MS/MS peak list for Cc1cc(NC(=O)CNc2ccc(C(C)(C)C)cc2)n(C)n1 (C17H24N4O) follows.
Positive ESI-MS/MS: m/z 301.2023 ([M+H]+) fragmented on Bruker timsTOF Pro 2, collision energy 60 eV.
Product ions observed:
strong (>30%): 112.0876 132.0814 146.0974 147.1049 162.1287
medium (5-30%): 95.0613 97.0645 118.0785
weak (<5%): 90.0473 91.0551 96.0566 103.0549 105.0578 105.0710 106.0653 117.0704 124.0876
